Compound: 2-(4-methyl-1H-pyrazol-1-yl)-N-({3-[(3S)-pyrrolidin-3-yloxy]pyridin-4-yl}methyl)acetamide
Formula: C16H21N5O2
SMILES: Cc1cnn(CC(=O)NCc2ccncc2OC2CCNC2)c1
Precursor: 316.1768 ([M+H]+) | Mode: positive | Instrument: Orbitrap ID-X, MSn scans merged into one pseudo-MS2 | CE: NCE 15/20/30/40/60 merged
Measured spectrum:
intense, >30%: 70.065 [C4H8N+] / 95.060 [C5H7N2+] / 108.044 [C6H6NO+] / 123.055 [C6H7N2O+] / 247.119 [C12H15N4O2+] / 316.177 [C16H22N5O2+] | moderate, 5-30%: 80.049 [C5H6N+] / 122.071 [C6H8N3+]
